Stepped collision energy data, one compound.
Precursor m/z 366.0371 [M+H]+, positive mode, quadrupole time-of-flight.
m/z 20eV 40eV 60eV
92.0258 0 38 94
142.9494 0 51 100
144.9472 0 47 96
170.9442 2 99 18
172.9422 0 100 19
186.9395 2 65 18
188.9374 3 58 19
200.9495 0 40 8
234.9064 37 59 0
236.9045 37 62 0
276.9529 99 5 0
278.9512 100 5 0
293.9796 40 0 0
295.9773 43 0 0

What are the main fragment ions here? 293.9796 C9H13BrNO3S+, 276.9529 C9H10BrO3S+, 234.9064 C6H4BrO3S+, 170.9442 C6H4BrO+, 142.9494 C5H4Br+. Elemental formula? C13H20BrNO4S. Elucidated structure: CCCOc1cc(S(=O)(=O)NC(CC)CO)ccc1Br.
